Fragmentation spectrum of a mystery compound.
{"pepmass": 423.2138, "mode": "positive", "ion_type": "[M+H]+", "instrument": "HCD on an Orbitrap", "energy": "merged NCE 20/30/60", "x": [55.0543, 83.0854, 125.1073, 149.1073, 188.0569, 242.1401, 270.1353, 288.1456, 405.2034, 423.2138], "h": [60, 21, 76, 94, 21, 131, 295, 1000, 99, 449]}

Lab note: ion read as [M+H]+, so M = 423.2138 - 1.0073 = 422.2065 Da.
62 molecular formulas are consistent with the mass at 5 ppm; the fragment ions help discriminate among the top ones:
C18H31FN2O8 +0.2 ppm, 100%
C22H26N6O3 -0.3 ppm, 100%
C13H28FN10O3P -0.5 ppm, 99%
C18H30F3N4O2P +1.6 ppm, 100%
C17H27ClN10O +1.8 ppm, 100%
Parsimony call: C22H26N6O3 (-0.3 ppm, RDBE 13) beats C18H31FN2O8, which covers the fragments equally but needs more heteroatom kinds.
Peak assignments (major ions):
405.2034 C22H25N6O2+, loss of water (H2O)
270.1353 C14H16N5O+, loss of C8H11NO2
242.1401 C13H16N5+, loss of C9H11NO3
55.0543 C4H7+, loss of C18H20N6O3
Rough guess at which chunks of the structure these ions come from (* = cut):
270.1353 *C(=O)c1cn(-c2cc(N3CCCC(C)C3)ncn2)cn1
242.1401 *c1cn(-c2cc(N3CCCC(C)C3)ncn2)cn1
So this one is N-(2,4-DIMETHOXYPHENYL)-1-[6-(3-METHYLPIPERIDIN-1-YL)PYRIMIDIN-4-YL]-1H-IMIDAZOLE-4-CARBOXAMIDE, C22H26N6O3, with SMILES COc1ccc(NC(=O)c2cn(-c3cc(N4CCCC(C)C4)ncn3)cn2)c(OC)c1.
